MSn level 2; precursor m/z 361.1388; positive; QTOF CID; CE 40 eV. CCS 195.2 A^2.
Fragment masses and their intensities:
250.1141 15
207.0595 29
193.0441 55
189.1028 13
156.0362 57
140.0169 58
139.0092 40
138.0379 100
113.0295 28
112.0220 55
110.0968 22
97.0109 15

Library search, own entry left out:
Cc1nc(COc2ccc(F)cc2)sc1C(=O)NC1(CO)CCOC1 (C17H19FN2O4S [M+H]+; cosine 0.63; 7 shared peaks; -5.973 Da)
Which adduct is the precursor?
[M+H]+
Top-ranked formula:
C19H21FN2O2S
What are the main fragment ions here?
140.0169 C6H6NOS+; 139.0092 C6H5NOS+; 113.0295 C5H7NS+; 112.0220 C5H6NS+; 110.0968 C7H12N+; 97.0109 C5H5S+
What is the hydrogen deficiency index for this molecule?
10
Report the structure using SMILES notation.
Cc1nc(COc2ccc(F)cc2)sc1C(=O)NCC1(C2CC2)CC1
Common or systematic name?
N-({[1,1'-bi(cyclopropane)]-1-yl}methyl)-2-[(4-fluorophenoxy)methyl]-4-methyl-1,3-thiazole-5-carboxamide
